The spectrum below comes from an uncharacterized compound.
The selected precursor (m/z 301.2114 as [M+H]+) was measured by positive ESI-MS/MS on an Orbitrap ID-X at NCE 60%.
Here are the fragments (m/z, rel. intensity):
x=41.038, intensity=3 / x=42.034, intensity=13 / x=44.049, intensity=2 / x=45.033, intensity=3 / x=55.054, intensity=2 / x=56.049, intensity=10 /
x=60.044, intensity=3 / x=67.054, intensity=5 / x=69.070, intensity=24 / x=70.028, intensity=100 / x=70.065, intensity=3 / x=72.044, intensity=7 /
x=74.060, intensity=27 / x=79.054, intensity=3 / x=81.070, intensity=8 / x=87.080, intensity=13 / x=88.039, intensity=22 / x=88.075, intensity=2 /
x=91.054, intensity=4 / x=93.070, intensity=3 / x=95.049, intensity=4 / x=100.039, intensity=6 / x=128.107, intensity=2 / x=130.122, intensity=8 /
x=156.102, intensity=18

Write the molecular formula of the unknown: C15H28N2O4
Deduced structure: CC(C)C1CN(C(=O)NCCC2(O)CCOCC2)CCO1
